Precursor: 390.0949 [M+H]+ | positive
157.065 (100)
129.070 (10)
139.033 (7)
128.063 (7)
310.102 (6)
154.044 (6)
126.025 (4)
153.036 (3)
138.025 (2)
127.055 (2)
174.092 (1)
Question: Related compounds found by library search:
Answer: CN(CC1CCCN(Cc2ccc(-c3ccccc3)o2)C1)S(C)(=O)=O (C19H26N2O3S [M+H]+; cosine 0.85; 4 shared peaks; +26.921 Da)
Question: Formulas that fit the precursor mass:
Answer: C18H19N3O3S2 (+2.2 ppm), C11H16FN9O2S2 (+6.1 ppm), C11H16N7O7P (+7.0 ppm), C9H20ClF4N5O3S (-9.1 ppm); 159 CHNOPSFCl formulas within 10 ppm
Question: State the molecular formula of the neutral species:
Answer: C18H19N3O3S2
Question: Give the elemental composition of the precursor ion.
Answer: C18H20N3O3S2+
Question: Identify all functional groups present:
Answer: amide; sulfonamide; benzene ring; thiazole
Question: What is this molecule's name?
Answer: N-[5-(7,8-dihydronaphthalene-2-carbonyl)-4H,5H,6H,7H-[1,3]thiazolo[5,4-c]pyridin-2-yl]methanesulfonamide
Question: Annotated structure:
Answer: C(=O)(c1ccc2c(c1)CCC=C2)N1CCc2nc(NS(C)(=O)=O)sc2C1
Question: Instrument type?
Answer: Bruker timsTOF Pro 2
Question: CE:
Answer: 40 eV
Question: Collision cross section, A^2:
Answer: 200.2
